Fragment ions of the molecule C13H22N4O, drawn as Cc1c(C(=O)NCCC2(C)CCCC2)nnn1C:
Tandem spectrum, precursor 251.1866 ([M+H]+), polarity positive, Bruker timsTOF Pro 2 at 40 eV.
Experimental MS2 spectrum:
68.051,19
69.071,13
70.066,20
81.070,6
82.030,8
82.066,18
83.061,41
83.086,71
84.069,6
86.085,8
96.045,47
96.082,16
97.077,100
98.061,100
111.056,8
111.092,9
112.100,6
113.108,9
123.068,6
124.051,50
Ion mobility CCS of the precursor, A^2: 166.7
